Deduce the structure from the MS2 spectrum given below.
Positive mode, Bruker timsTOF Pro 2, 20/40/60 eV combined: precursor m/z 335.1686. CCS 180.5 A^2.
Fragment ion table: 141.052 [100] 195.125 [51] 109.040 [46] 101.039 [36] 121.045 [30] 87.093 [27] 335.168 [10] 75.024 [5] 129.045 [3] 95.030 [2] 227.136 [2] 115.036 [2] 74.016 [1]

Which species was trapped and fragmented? [M+H]+
Elemental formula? C17H20F2N4O
Write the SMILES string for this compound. Cc1[nH]ncc1C(=O)N1CCN(C(C)c2ccc(F)cc2F)CC1
